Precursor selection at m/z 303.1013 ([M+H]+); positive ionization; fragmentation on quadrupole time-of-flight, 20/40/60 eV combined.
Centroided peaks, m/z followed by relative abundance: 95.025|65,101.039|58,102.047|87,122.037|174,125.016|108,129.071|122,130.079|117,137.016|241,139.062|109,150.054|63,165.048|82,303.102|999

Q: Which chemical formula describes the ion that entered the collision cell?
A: C15H16ClN4O+
Q: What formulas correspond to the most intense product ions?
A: 137.016 C8H6Cl+, 130.079 C10H10+, 129.071 C10H9+
Q: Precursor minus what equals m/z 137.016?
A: C7H10N4O
Q: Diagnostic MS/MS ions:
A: 125.016 = chlorobenzyl
Q: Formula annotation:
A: C15H15ClN4O
Q: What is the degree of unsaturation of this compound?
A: 10
Q: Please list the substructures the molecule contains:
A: amide; aniline nitrogen; benzene ring; pyrimidine; aryl chloride
Q: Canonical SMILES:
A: Nc1ncncc1C(=O)NCC1(c2ccc(Cl)cc2)CC1
